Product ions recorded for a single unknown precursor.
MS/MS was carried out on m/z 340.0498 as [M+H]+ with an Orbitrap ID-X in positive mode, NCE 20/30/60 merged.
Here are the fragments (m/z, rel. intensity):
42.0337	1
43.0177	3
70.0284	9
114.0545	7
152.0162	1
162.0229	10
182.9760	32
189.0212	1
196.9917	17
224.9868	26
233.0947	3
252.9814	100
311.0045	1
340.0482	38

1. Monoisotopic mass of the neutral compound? 339.0429
2. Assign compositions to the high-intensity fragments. 252.9814 C12H7Cl2O2+; 224.9868 C11H7Cl2O+; 182.9760 C9H5Cl2+
3. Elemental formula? C16H15Cl2NO3
4. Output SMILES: Cc1oc(-c2ccc(Cl)cc2Cl)cc1C(=O)N1CCOCC1
